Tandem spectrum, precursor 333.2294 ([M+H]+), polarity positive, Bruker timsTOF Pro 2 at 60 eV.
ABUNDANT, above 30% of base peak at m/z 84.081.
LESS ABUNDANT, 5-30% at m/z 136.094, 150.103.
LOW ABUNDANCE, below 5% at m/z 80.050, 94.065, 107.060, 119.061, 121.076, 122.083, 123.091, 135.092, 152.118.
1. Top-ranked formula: C18H28N4O2
2. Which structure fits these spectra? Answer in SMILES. CCCC(=O)N1CCCCC1C(=O)NCc1ccnc(N(C)C)c1
